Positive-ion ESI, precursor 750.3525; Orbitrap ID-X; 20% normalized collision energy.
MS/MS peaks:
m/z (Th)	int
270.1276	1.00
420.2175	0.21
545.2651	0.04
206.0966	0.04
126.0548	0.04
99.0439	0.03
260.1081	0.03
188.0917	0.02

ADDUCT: [M+H]+
NEUTRAL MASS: 749.3458
PRECURSOR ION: C39H52N5O8S+
FRAGMENTS: 206.0966 C15H12N+, 126.0548 C6H8NO2+, 99.0439 C5H7O2+
FORMULA: C39H51N5O8S
RDBE: 17
GROUPS: amide, urea, thioether, benzene ring, alkyne
NAME: DBCO-PEG4-Biotin
SMILES: O=C(CCCCC1SCC2NC(=O)NC21)NCCOCCOCCOCCOCCC(=O)NCCC(=O)N1Cc2ccccc2C#Cc2ccccc21
